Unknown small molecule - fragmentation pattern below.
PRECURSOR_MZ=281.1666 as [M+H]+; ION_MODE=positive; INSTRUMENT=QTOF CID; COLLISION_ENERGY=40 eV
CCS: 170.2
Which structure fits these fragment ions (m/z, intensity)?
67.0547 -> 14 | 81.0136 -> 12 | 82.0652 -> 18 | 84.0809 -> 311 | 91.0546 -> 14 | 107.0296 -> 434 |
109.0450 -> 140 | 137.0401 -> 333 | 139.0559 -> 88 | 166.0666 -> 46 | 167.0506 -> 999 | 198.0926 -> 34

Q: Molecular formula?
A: C15H21FN2O2
Q: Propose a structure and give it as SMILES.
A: COCc1cc(C(=O)N(C)C2CCNCC2)ccc1F
